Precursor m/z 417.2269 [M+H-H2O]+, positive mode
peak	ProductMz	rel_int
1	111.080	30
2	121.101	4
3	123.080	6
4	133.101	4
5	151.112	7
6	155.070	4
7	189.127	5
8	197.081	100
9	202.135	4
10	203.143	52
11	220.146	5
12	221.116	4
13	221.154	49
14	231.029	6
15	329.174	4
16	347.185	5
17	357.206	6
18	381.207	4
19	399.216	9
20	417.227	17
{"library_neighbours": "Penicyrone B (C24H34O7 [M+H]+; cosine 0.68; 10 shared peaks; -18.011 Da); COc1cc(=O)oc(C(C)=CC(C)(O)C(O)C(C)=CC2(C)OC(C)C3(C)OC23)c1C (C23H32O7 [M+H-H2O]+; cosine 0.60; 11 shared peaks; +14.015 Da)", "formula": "C24H34O7", "precursor_ion": "C24H33O6+", "class": "Fatty alcohols", "smiles": "COc1c(C)c(C(C)(O)C(O)C(C)=CC(C)=CC2(C)OC(C)C3(C)OC23)oc(=O)c1C", "name": "Verrucosidinol", "reported_from": "Penicillium aurantiogriseum", "instrument": "Orbitrap ID-X", "collision_energy": "15% (normalized)"}
